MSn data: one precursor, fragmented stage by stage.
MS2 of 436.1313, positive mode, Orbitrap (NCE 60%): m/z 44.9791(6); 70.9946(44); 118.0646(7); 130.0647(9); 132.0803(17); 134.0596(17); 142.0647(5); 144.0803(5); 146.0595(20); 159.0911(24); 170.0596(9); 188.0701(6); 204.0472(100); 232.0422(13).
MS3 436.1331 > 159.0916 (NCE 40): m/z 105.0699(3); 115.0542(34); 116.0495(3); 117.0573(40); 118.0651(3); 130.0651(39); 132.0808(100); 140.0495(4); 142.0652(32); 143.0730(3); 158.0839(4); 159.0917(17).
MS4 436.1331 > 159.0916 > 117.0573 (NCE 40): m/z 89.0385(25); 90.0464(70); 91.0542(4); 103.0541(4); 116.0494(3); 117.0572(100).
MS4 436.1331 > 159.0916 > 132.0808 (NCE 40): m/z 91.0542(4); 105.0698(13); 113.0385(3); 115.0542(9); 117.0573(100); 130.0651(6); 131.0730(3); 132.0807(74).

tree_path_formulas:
C23H22N3O4S+ -(C13H11NO4S)-> C10H11N2+ -(C2H4N)-> C8H7N+
C23H22N3O4S+ -(C13H11NO4S)-> C10H11N2+ -(CHN)-> C9H10N+
1. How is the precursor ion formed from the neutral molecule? [M+H]+
2. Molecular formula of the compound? C23H21N3O4S
3. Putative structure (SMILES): COc1cccc(-c2nc(CC(=O)NC(Cc3c[nH]c4ccccc34)C(=O)O)cs2)c1
